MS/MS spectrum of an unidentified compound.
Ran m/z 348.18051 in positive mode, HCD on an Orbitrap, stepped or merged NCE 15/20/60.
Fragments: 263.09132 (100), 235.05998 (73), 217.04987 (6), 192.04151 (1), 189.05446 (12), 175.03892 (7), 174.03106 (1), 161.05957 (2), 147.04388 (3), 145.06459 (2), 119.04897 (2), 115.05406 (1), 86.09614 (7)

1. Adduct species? [M+H]+
2. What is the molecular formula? C19H25NO5
3. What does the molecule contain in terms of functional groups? ester, phenol, methoxy, tertiary amine, benzene ring, piperidine, furan
4. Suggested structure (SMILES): CCOC(=O)c1c(C)oc2c(CN3CCCCC3)cc(OC)c(O)c12
5. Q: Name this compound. ethyl 4-hydroxy-5-methoxy-2-methyl-7-(1-piperidinylmethyl)-1-benzofuran-3-carboxylate
